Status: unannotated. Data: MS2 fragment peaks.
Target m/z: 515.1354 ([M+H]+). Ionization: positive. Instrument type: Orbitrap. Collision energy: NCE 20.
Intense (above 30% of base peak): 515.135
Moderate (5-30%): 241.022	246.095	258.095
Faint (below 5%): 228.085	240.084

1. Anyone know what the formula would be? C25H21F3N4O3S
2. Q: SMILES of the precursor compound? O=C(NCC1(c2nc(-c3ccccc3)cs2)CCOCC1)c1cccc(-c2noc(C(F)(F)F)n2)c1
